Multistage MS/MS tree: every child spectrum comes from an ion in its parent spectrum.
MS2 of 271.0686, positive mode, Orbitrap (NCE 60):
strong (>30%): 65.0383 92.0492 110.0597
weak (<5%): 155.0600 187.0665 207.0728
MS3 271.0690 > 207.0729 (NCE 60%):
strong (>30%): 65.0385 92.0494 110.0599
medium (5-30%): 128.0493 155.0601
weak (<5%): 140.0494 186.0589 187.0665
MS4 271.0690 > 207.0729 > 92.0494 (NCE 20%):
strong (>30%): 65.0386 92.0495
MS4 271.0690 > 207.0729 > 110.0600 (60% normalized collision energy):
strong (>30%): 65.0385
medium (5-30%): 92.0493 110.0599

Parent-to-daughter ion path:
C12H10F3N2O2+ -(CHFO2)-> C11H9F2N2+ -(C5H3F2N)-> C6H6N+
Adduct: [M+H]+
Formula: C12H9F3N2O2
Smiles: O=C(O)c1cn(Cc2ccccn2)cc1C(F)(F)F
